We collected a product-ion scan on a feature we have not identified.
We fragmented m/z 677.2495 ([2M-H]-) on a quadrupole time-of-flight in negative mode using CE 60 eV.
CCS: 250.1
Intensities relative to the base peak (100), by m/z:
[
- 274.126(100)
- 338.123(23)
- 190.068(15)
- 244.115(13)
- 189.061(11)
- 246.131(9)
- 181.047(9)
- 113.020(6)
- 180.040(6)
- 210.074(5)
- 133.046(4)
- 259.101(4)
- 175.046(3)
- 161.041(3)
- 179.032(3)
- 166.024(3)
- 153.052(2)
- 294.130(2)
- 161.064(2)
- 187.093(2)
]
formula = C17H19F2NO4
rdbe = 8
groups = carboxylic acid, amide, benzene ring, aryl fluoride
smiles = O=C(O)CN(C(=O)C1CC1c1ccc(F)cc1F)C1CCOCC1
name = 2-{1-[2-(2,4-difluorophenyl)cyclopropyl]-N-(oxan-4-yl)formamido}acetic acid
